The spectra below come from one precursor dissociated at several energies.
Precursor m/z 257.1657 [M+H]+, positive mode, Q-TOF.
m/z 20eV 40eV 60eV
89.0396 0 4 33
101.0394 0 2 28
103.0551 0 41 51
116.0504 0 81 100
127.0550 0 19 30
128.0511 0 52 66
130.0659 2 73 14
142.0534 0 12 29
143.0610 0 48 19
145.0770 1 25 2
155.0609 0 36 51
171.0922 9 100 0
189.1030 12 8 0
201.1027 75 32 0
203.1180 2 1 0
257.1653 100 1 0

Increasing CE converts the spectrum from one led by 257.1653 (C16H21N2O+) to one led by 116.0504 (C8H6N+).
What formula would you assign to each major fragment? 201.1027 C12H13N2O+; 189.1030 C11H13N2O+; 171.0922 C11H11N2+; 155.0609 C10H7N2+; 145.0770 C9H9N2+; 143.0610 C9H7N2+; 142.0534 C9H6N2+; 130.0659 C9H8N+. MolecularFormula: C16H20N2O. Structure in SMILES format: N#Cc1cccc(C2CN(CCC3CC3)CCO2)c1.
